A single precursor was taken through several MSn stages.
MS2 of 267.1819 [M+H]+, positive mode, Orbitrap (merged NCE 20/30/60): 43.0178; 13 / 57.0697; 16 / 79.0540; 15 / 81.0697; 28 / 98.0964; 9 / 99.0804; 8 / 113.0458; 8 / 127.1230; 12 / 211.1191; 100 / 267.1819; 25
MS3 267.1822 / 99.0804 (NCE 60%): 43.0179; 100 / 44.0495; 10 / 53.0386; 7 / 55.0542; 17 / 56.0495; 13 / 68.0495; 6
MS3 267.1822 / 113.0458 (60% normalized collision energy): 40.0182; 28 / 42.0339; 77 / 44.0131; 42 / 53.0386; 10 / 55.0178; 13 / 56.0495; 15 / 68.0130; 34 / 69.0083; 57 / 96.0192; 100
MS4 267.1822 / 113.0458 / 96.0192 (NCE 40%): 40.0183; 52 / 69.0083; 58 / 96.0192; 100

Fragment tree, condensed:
C13H23N4O2+, minus C7H12N4O gives C6H11O+
C13H23N4O2+, minus C10H18O gives C3H5N4O+, minus H3N gives C3H2N3O+
Q: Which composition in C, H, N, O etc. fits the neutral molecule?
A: C13H22N4O2
Q: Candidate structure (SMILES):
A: CC(C)(C)n1cc(C(=O)NCC2CCCCO2)nn1
